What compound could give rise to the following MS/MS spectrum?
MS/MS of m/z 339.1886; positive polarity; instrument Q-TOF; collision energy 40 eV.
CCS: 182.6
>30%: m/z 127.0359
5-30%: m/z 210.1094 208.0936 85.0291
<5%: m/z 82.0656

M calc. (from [M+H]+): 339.1886 - 1.0073 = 338.1813 Da
34 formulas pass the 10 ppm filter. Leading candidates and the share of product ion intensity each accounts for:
C13H22N8O3 -0.5 ppm, 100%
C13H30N4O2S2 +0.9 ppm, 100%
C18H24F2N2O2 +2.2 ppm, 100%
C12H26N4O7 +3.5 ppm, 100%
C15H31ClN2O2S +5.5 ppm, 100%
Both C18H24F2N2O2 and C13H22N8O3 annotate the same product ions, yet the formula is C18H24F2N2O2 (+2.2 ppm, RDBE 7).
Here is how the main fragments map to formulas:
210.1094 C12H14F2N+, loss of C6H11NO2
208.0936 C12H12F2N+, loss of C6H13NO2
127.0359 C7H5F2+, loss of C11H20N2O2
85.0291 C4H5O2+, loss of C14H20F2N2
Fragments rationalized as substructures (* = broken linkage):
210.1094 *C1CCN(Cc2ccc(F)c(F)c2)CC1
208.0936 *C1CCN(Cc2ccc(F)c(F)c2)CC1
127.0359 *Cc1ccc(F)c(F)c1
85.0291 *OC1CC1C(*)=O
The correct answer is N-{1-[(3,4-difluorophenyl)methyl]piperidin-4-yl}-2-ethoxycyclopropane-1-carboxamide, C18H24F2N2O2, SMILES CCOC1CC1C(=O)NC1CCN(Cc2ccc(F)c(F)c2)CC1.
